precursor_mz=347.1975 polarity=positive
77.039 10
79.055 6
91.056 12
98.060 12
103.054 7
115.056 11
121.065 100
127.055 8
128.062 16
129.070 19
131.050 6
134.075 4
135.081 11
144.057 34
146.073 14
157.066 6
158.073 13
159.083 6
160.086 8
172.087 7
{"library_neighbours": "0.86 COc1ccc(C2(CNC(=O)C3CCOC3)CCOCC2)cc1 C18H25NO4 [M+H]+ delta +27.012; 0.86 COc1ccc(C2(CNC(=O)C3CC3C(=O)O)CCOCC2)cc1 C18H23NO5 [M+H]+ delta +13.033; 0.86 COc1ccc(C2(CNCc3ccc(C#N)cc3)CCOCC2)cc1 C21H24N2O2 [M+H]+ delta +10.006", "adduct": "[M+H]+", "neutral_mass": "346.1893", "formula": "C19H26N2O4", "diagnostic_ions": "77.039 = phenyl", "smiles": "COc1ccc(C2(CNC(=O)C3CC(=O)N(C)C3)CCOCC2)cc1", "instrument": "Bruker timsTOF Pro 2", "collision_energy": "60 eV", "ccs": "175.2"}
